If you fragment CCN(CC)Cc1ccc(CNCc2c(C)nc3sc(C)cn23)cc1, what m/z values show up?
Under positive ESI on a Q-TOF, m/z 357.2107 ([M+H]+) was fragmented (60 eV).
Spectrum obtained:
73.0111,3  91.0548,3 [C7H7+]  105.0704,5 [C8H9+]  109.0763,8  117.0579,15 [C8H7N+]  120.0681,5  125.0185,3  126.0372,4  132.0810,3 [C9H10N+]  139.0329,3 [C6H7N2S+]  153.0485,100 [C7H9N2S+]  165.0484,79 [C8H9N2S+]
